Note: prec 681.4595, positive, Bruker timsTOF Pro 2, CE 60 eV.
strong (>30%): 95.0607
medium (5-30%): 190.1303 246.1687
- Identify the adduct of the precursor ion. [2M+H]+
- Predicted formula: C20H28N4O
- Precursor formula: C40H57N8O2+
- Assign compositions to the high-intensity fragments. 95.0607 C5H7N2+
- Translate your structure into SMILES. Cn1cc(CN2CCCN(C(=O)CCCc3ccccc3)CC2)cn1
